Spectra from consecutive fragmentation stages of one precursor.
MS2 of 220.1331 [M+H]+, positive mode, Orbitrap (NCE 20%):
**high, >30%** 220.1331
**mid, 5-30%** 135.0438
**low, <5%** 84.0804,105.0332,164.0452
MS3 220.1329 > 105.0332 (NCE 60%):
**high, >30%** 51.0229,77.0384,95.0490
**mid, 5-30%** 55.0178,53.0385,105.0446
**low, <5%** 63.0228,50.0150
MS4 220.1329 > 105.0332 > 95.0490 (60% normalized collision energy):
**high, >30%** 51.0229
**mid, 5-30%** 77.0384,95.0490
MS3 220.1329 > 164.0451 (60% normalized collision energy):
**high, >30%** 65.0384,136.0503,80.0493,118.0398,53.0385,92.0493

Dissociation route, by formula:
C13H18NO2+ -(C6H13NO)-> C7H5O+
Elemental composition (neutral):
C13H17NO2
Structure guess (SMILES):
C1CCCN(Cc2ccc(C(=O)O)cc2)C1
